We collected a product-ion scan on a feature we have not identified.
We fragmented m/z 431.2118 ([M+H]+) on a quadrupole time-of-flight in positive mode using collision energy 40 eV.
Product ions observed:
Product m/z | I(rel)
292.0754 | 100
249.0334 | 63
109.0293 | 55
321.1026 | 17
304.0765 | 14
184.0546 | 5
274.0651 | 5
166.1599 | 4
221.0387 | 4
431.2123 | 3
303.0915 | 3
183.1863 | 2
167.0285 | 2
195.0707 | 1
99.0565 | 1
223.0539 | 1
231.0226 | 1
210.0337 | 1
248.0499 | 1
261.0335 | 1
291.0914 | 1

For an [M+H]+ ion, the uncharged species has mass 431.2118 - 1.0073 = 430.2045 Da.
Mass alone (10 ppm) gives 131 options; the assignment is C22H30N4O3S, error +1.5 ppm, RDBE 10.
The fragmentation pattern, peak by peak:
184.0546 C7H10N3OS+, loss of C15H21NO2
166.1599 C11H20N+, loss of C11H11N3O3S
109.0293 C6H5O2+, loss of C16H26N4OS
Cleavage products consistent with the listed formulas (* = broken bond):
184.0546 *CCNC(=O)Cc1csc(N*)n1
166.1599 *CCN1CC=C(C(C)(C)C)CC1
109.0293 *C(=O)c1ccoc1C
Correct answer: C(C(=O)NCCN1CC=C(C(C)(C)C)CC1)c1csc(NC(=O)c2ccoc2C)n1 with formula C22H30N4O3S
